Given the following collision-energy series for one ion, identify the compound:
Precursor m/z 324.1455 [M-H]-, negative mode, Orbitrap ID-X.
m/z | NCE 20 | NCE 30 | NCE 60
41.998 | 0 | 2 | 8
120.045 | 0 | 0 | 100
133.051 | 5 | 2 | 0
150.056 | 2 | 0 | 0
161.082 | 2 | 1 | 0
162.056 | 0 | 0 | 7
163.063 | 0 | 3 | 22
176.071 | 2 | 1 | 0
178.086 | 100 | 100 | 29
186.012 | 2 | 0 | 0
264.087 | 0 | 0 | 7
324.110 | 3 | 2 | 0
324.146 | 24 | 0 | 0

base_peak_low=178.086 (C10H12NO2-); base_peak_high=120.045 (C7H6NO-)
Which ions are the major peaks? 178.086 C10H12NO2-, 120.045 C7H6NO-. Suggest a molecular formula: C17H19N5O2. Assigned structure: COc1cccc(CNC(=O)CCNc2cnc3cnccn23)c1. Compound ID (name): 3-({IMIDAZO[1,2-A]PYRAZIN-3-YL}AMINO)-N-[(3-METHOXYPHENYL)METHYL]PROPANAMIDE.
